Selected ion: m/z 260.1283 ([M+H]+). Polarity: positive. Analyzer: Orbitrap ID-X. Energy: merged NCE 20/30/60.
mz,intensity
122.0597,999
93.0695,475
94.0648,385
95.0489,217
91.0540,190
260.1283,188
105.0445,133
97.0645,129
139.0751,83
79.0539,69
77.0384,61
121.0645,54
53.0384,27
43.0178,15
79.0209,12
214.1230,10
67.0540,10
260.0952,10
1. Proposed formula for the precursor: C15H18NO3+
2. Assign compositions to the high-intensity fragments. 122.0597 C7H8NO+, 94.0648 C6H8N+, 93.0695 C7H9+
3. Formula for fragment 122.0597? C7H8NO+
4. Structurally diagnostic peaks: 91.0540 = benzyl/tropylium; 77.0384 = phenyl
5. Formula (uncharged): C15H17NO3
6. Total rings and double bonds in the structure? 8
7. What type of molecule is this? Carboxylic acids and derivatives / Amino acids, peptides, and analogues
8. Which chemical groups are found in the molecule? carboxylic acid, aldehyde, aniline nitrogen, benzene ring
9. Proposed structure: CC=CC=CC(CC(=O)O)Nc1ccc(C=O)cc1
